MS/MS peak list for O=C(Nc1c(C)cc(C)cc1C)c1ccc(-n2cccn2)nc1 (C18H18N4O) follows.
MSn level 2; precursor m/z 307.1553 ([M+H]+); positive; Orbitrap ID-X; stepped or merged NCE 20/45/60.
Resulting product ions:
#Product m/z	Height (%)
69.044	2
91.054	4
117.044	4
117.057	6
119.085	6
134.096	4
135.055	3
144.055	12
145.063	4
146.071	5
172.050	56
206.084	2
239.118	2
307.156	100
